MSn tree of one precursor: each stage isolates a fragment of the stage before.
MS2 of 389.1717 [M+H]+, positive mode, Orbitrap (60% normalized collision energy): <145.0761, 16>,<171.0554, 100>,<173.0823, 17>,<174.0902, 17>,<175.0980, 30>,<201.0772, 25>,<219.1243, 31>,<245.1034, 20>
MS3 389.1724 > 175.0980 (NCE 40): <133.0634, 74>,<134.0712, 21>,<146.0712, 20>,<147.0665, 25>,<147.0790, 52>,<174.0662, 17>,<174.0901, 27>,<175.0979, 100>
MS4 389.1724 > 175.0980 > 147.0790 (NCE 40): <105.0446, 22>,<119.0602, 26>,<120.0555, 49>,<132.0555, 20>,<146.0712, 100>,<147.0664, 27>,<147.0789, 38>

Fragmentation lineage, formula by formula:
C21H21N6O2+ -(C12H10N2O2)-> C9H11N4+ -(CH2N)-> C8H9N3+
formula	C21H20N6O2
smiles	O=C(Nc1ccc2nc(N3CCOCC3)[nH]c2c1)c1cn[nH]c1-c1ccccc1
